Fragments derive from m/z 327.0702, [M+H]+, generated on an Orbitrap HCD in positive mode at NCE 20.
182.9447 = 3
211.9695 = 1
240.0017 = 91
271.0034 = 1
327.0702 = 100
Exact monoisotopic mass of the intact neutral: 326.0630. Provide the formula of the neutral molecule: C14H19BrN2O2. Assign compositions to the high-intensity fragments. 240.0017 C10H11BrNO+. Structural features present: amide, tertiary amine, benzene ring, morpholine, aryl bromide. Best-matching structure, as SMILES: O=C(NCCCN1CCOCC1)c1ccccc1Br. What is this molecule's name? 2-Bromo-N-(3-morpholin-4-yl-propyl)-benzamide.
